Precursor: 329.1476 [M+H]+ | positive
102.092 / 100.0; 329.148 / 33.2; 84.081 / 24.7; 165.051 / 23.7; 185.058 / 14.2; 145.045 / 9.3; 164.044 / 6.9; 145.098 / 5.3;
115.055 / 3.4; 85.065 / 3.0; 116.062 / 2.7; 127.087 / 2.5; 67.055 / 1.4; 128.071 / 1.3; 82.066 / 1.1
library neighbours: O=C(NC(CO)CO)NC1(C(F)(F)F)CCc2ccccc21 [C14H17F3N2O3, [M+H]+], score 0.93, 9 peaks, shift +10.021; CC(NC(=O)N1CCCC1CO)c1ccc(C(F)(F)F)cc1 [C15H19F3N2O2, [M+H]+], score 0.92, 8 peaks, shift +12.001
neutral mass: 328.1399
candidate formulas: C16H19F3N2O2 (+1.4 ppm), C13H20F4N2O3 (-2.1 ppm), C15H24ClF3O2 (-4.2 ppm), C15H27Cl2FO2 (+9.5 ppm); 49 CHNOPSFCl formulas within 10 ppm
formula: C16H19F3N2O2
smiles: c12ccccc1CCC2(NC(=O)N1CCCC1CO)C(F)(F)F
name: 2-(hydroxymethyl)-N-[1-(trifluoromethyl)-2,3-dihydro-1H-inden-1-yl]pyrrolidine-1-carboxamide
instrument: Bruker timsTOF Pro 2
collision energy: stepped 20/40/60 eV
ccs: 168.0
